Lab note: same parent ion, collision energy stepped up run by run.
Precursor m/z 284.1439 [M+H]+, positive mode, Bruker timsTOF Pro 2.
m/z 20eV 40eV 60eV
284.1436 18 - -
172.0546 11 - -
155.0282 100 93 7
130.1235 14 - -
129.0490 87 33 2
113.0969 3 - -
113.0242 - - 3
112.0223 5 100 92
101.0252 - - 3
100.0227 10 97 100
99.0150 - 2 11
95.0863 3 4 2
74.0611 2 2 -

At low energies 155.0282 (C6H7N2OS+) dominates the spectrum; 100.0227 (C4H6NS+) does so at high energies.
Question: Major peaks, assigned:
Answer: 172.0546 C6H10N3OS+; 155.0282 C6H7N2OS+; 130.1235 C7H16NO+; 129.0490 C5H9N2S+; 112.0223 C5H6NS+; 100.0227 C4H6NS+; 99.0150 C4H5NS+
Question: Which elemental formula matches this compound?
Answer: C13H21N3O2S
Question: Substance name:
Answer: 1-(2,2-dimethyloxan-4-yl)-3-[2-(1,3-thiazol-2-yl)ethyl]urea
Question: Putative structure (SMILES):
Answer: CC1(C)CC(NC(=O)NCCc2nccs2)CCO1
